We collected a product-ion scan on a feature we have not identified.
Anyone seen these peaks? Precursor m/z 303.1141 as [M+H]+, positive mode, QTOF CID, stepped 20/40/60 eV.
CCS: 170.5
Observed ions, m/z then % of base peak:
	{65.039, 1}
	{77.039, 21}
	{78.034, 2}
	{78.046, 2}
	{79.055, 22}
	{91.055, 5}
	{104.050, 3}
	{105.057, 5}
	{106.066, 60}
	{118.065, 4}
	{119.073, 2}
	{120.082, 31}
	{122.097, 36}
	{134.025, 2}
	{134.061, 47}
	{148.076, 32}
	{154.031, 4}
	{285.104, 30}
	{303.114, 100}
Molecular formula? C16H15FN2O3
Inferred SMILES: CN(C)c1cccc(C(=O)Nc2ccc(F)c(C(=O)O)c2)c1
